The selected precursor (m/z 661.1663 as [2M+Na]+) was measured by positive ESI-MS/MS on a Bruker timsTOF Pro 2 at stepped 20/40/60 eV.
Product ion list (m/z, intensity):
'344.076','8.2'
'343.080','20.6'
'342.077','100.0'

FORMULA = C16H17NO4S
FRAGMENTS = 342.077 C16H17NNaO4S+
